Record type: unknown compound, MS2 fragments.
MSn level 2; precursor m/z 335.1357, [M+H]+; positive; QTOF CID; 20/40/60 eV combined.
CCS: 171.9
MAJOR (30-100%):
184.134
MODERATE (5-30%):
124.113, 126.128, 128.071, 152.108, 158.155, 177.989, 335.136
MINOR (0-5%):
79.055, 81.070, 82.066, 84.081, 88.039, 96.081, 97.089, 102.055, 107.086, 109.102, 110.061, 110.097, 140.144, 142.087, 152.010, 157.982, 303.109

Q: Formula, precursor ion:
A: C13H21F2N4O2S+
Q: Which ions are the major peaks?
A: 184.134 C10H18NO2+, 158.155 C9H20NO+, 124.113 C8H14N+
Q: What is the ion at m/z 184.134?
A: C10H18NO2+
Q: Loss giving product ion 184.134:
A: C3H3F2N3S
Q: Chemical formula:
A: C13H20F2N4O2S
Q: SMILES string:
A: CCCC1(COC)CCCN1C(=O)Nc1nnc(C(F)F)s1
